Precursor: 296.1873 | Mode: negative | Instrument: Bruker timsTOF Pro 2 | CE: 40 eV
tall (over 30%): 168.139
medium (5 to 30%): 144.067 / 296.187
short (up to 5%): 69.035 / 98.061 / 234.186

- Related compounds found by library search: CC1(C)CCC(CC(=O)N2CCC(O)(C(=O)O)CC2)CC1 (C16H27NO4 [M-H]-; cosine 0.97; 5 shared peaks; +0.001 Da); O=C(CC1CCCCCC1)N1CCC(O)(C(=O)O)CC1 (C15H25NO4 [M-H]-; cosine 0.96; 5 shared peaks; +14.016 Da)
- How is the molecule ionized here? [M-H]-
- MONOISOTOPIC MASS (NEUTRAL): 297.1940
- Predicted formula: C16H27NO4
- Major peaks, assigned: 168.139 C10H18NO-, 144.067 C6H10NO3-
- Total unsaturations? 4
- Deduced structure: O=C(CCCC1CCCCC1)N1CCC(O)(C(=O)O)CC1
